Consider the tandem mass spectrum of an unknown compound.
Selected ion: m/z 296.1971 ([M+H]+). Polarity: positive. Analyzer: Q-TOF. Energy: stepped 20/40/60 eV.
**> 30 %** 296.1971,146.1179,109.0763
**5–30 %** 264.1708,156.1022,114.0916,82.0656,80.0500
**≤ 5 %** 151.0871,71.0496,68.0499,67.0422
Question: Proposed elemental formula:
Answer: C15H25N3O3
Question: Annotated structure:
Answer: COCC1CC(OC)CN1C(=O)CCc1c(C)n[nH]c1C
Question: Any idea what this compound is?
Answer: 3-(3,5-dimethyl-1H-pyrazol-4-yl)-1-[(2S,4R)-4-methoxy-2-(methoxymethyl)pyrrolidin-1-yl]propan-1-one
